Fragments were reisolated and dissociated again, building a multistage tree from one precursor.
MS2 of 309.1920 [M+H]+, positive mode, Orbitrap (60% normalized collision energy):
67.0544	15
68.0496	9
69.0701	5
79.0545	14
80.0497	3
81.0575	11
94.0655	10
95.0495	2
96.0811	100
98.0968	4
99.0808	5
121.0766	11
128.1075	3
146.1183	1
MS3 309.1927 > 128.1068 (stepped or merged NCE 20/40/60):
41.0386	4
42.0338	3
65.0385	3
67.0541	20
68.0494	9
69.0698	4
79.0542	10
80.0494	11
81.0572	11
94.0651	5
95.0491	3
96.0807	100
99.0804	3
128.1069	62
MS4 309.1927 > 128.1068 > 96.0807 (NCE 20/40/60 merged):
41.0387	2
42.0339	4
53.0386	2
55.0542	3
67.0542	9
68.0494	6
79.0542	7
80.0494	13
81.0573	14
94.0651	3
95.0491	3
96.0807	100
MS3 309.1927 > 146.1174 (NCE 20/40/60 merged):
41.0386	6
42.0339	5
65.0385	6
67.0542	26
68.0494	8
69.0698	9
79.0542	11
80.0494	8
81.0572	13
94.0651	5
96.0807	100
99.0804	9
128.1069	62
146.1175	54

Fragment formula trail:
C15H25N4O3+ -(C8H11N3O2)-> C7H14NO+ -(CH4O)-> C6H10N+
C15H25N4O3+ -(C8H9N3O)-> C7H16NO2+
{"formula": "C15H24N4O3", "smiles": "COCC1(O)CCN(C(=O)NC2CCc3[nH]ncc3C2)CC1"}
